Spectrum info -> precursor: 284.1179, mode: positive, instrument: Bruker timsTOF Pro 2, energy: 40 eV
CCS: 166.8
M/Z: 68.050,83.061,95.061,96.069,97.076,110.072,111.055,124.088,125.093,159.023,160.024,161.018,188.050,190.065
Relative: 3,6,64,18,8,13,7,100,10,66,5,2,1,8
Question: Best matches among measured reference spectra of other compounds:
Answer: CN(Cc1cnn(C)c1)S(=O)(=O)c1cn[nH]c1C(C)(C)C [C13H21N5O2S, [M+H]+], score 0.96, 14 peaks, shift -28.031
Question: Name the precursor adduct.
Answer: [M+H]+
Question: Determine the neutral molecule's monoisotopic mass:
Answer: 283.1103
Question: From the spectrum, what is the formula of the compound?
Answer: C11H17N5O2S
Question: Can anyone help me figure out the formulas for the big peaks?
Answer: 159.023 C5H7N2O2S+; 124.088 C6H10N3+; 110.072 C5H8N3+; 96.069 C5H8N2+; 95.061 C5H7N2+
Question: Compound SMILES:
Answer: O=S(=O)(c1c(C)n[nH]c1C)N(C)Cc1cnn(C)c1
